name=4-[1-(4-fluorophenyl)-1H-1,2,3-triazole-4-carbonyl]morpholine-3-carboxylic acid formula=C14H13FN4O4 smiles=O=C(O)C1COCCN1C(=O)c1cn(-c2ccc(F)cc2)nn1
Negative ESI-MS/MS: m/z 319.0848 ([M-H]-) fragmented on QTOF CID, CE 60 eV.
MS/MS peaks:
strong (>30%): 124.040 [C6H6NO2-] 154.051
medium (5-30%): 86.060 [C4H8NO-] 97.029 [C5H5O2-] 109.016 114.034 130.051 [C5H8NO3-] 134.041
